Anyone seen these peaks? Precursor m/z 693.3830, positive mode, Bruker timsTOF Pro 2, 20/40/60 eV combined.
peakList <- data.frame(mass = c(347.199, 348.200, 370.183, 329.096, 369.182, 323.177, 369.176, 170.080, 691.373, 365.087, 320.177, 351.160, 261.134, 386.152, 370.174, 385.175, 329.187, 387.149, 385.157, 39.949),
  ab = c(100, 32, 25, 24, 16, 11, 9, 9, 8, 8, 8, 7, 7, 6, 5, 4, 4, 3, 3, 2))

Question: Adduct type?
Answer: [2M+H]+
Question: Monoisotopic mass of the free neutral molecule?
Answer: 346.1893
Question: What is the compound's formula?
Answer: C19H26N2O4
Question: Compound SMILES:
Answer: COc1ccc2c(c1)N(C(=O)CN1CCCCC(O)C1=O)CCCC2
Question: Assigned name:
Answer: 3-hydroxy-1-[2-(8-methoxy-2,3,4,5-tetrahydro-1H-1-benzazepin-1-yl)-2-oxoethyl]azepan-2-one
